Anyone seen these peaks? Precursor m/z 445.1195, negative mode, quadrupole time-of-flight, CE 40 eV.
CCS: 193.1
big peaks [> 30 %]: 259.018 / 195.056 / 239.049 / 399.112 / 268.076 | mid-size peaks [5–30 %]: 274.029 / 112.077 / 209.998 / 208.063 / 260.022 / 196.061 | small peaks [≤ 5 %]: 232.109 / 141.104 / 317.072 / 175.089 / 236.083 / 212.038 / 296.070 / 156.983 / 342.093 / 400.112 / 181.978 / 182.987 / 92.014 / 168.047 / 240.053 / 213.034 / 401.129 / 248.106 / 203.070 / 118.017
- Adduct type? [M+HCOO]-
- Suggest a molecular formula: C19H20N4O4S
- Name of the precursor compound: N,3-dimethyl-1-({3-phenyl-[1,2]oxazolo[5,4-b]pyridin-5-yl}sulfonyl)pyrrolidine-3-carboxamide
- Output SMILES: CNC(=O)C1(C)CCN(S(=O)(=O)c2cnc3onc(-c4ccccc4)c3c2)C1
